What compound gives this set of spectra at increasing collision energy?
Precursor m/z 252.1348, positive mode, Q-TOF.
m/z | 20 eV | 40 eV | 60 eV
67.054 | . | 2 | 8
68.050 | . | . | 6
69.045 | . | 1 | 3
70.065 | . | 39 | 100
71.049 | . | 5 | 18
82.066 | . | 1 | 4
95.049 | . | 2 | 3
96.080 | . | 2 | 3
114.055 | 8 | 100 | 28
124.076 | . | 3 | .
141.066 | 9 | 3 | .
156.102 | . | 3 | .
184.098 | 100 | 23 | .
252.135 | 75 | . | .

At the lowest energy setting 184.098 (C9H14NO3+) is the base peak; at the highest, 70.065 (C4H8N+) is.
1. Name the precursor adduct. [M+H]+
2. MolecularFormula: C12H17N3O3
3. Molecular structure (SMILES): O=C(O)CC1CCCN1C(=O)CCn1ccnc1
